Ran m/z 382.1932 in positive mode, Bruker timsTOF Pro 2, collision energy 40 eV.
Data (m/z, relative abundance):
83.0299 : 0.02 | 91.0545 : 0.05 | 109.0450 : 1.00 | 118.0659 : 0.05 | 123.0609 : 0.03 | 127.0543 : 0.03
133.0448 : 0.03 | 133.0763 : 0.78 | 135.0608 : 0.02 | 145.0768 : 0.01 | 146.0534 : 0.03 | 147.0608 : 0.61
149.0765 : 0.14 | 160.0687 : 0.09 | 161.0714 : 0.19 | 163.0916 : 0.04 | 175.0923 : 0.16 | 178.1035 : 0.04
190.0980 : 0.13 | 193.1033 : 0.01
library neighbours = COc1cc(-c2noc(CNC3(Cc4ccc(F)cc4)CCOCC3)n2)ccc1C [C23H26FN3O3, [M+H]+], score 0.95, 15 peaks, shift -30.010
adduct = [M+H]+
formula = C22H24FN3O2
fragments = 190.0980 C10H12N3O+, 175.0923 C12H12F+, 161.0714 C9H9N2O+, 160.0687 C11H9F+, 149.0765 C10H10F+, 147.0608 C10H8F+, 133.0763 C8H9N2+, 109.0450 C7H6F+
groups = secondary amine; benzene ring; aryl fluoride
smiles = Cc1ccc(-c2noc(CNC3(Cc4ccc(F)cc4)CCOCC3)n2)cc1
